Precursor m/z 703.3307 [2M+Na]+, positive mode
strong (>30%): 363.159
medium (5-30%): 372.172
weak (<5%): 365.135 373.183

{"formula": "C19H21FN4O", "precursor_ion": "C38H42F2N8NaO2+", "instrument": "Bruker timsTOF Pro 2", "collision_energy": "20/40/60 eV combined", "ccs": "269.0"}
